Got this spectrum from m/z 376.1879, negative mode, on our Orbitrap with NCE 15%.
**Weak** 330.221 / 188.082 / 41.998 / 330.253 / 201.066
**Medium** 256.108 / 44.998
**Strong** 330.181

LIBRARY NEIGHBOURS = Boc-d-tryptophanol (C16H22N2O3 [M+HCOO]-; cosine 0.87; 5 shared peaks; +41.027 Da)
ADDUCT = [M+HCOO]-
NEUTRAL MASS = 331.1896
FORMULA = C18H25N3O3
SMILES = CC(C)(C)OC(=O)N1CC(Nc2ccccc2NC(=O)C2CC2)C1
